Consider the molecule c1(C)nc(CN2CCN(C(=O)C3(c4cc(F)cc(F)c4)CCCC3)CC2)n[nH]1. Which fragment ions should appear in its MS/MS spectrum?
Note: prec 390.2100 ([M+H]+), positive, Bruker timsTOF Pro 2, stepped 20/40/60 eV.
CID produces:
99.092 <4>
127.036 <100>
139.098 <2>
153.051 <3>
180.125 <2>
181.083 <50>
182.140 <4>
252.120 <3>
307.162 <17>
390.211 <79>
